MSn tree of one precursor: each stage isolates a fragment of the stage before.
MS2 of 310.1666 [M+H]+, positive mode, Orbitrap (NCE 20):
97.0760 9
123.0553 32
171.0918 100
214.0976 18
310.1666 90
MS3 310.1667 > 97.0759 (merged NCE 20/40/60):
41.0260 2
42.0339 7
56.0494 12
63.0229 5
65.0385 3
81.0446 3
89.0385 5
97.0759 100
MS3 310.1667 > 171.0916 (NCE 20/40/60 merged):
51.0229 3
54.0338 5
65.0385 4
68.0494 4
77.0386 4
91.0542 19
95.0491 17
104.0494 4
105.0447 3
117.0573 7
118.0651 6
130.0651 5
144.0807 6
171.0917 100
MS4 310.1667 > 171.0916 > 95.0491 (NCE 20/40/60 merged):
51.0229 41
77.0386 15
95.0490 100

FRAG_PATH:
C17H20N5O+ -(C12H11N3O)-> C5H9N2+
C17H20N5O+ -(C6H9N3O)-> C11H11N2+
1. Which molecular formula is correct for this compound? C17H19N5O
2. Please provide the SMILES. Cc1cc(C(=O)NCCc2ccn(-c3ccccc3)n2)n(C)n1
